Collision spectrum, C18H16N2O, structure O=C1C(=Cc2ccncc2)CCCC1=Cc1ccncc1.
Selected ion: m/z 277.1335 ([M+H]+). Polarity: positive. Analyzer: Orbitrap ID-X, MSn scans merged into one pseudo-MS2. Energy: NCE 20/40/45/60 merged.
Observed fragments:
79.0415	4	C5H5N+
80.0493	7	C5H6N+
93.0571	17
118.0649	4	C8H8N+
128.0619	5	C10H8+
130.0650	5	C9H8N+
156.0806	25	C11H10N+
157.0884	3	C11H11N+
163.0541	4
167.0729	4	C12H9N+
176.0620	7
185.0835	4	C12H11NO+
204.0807	6
220.1120	4
221.1074	5	C15H13N2+
231.0916	3	C16H11N2+
245.1072	9	C17H13N2+
247.1229	38	C17H15N2+
249.1385	51	C17H17N2+
277.1336	100	C18H17N2O+
